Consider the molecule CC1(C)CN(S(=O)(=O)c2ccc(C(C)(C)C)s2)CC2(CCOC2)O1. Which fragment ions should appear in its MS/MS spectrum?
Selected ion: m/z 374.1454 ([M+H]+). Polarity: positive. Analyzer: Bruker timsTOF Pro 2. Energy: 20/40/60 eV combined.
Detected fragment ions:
strong (>30%): 84.0810 [C5H10N+] 171.1261 [C9H17NO2+] 203.0202 [C8H11O2S2+] 187.0253 [C8H11OS2+] 374.1467 [C17H28NO4S2+]
medium (5-30%): 127.0583 [C7H11S+] 288.1094 [C13H22NO2S2+] 286.0935 [C13H20NO2S2+] 83.0494 [C5H7O+] 105.0705 [C8H9+] 172.0016 356.1353 [C17H26NO3S2+] 170.1180 [C9H16NO2+] 91.0547 [C7H7+] 310.1837 153.0737 139.0580 [C8H11S+] 106.0774 [C8H10+] 82.0652 [C5H8N+] 181.1049
Ion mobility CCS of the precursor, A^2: 184.7
